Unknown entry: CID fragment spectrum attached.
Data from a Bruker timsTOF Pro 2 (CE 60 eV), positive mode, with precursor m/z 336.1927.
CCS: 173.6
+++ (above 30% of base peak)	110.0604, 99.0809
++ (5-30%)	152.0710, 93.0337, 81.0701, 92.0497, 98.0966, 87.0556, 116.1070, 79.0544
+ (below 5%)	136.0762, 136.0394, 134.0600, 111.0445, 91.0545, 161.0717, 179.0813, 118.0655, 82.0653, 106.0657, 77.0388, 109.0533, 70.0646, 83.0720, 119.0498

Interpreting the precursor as [M+H]+ gives M = 336.1927 - 1.0073, i.e. 335.1854 Da.
Candidates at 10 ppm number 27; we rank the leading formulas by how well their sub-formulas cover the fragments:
C17H25N3O4 +2.7 ppm, 100%
C22H25NO2 -9.3 ppm, 95%
C15H22FN7O -4.7 ppm, 94%
m/z 87.0556 is explained by C17H25N3O4 as C3H7N2O+; no subformula of C22H25NO2 matches it.
Selected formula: C17H25N3O4 (error +2.7 ppm, RDBE 7).
How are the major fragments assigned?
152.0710 C8H10NO2+, loss of C9H16N2O2
116.1070 C6H14NO+, loss of C11H12N2O3
110.0604 C6H8NO+, loss of C11H18N2O3
99.0809 C6H11O+, loss of C11H15N3O3
98.0966 C6H12N+, loss of C11H14N2O4
93.0337 C6H5O+, loss of C11H21N3O3
92.0497 C6H6N+, loss of C11H20N2O4
87.0556 C3H7N2O+, loss of C14H19NO3
81.0701 C6H9+, loss of C11H17N3O4
Name: N-{3-[2-({[1-(oxolan-2-yl)ethyl]carbamoyl}amino)ethoxy]phenyl}acetamide; Formula: C17H25N3O4; SMILES: CC(=O)Nc1cccc(OCCNC(=O)NC(C)C2CCCO2)c1
